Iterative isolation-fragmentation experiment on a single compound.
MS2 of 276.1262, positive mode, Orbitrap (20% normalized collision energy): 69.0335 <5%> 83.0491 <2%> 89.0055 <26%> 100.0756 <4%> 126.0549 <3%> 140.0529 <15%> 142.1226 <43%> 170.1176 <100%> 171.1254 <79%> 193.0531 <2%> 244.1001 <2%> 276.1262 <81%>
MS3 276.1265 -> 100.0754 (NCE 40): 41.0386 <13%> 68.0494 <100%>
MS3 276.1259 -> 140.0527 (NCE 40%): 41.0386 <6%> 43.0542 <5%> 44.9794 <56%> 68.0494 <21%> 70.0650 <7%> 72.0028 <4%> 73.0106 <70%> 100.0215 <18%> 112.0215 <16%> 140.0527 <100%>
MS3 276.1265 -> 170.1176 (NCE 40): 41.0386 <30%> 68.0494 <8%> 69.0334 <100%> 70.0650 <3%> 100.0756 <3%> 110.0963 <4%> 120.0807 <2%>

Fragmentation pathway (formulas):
C12H22NO4S+ -(C7H12O3S)-> C5H10NO+
C12H22NO4S+ -(C3H6O2S)-> C9H16NO2+
{"adduct": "[M+H]+", "formula": "C12H21NO4S", "smiles": "C1(S(=O)(=O)C(C)(C)C(=O)N2CCC(OC)C2)CC1"}
